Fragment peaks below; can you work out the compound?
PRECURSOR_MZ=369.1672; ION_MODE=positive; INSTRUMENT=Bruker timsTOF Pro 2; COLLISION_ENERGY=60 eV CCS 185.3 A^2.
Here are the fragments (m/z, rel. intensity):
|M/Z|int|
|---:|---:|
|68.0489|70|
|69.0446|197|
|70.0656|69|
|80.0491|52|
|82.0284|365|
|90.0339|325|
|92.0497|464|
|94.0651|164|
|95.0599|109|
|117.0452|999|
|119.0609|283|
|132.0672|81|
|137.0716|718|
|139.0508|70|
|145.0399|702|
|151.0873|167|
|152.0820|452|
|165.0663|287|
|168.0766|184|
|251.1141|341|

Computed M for [M+H]+: 369.1672 - 1.0073 = 368.1599
80 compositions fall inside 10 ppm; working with C18H20N6O3 (+0.6 ppm; RDBE 12).
Here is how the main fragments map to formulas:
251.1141 C11H15N4O3+, loss of C7H6N2
165.0663 C8H9N2O2+, loss of C10H12N4O
152.0820 C7H10N3O+, loss of C11H11N3O2
145.0399 C8H5N2O+, loss of C10H16N4O2
119.0609 C7H7N2+, loss of C11H14N4O3
117.0452 C7H5N2+, loss of C11H16N4O3
82.0284 C4H4NO+, loss of C14H17N5O2
These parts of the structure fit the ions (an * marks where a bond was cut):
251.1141 *C(=O)NC1CCN(c2cc(=O)n(C)c(=O)n2C)C1
145.0399 *C(=O)c1ncc2ccccn12
119.0609 *c1ncc2ccccn12
117.0452 *c1ncc2ccccn12
Compound: Cn1c(N2CCC(NC(=O)c3ncc4ccccn34)C2)cc(=O)n(C)c1=O; Formula: C18H20N6O3
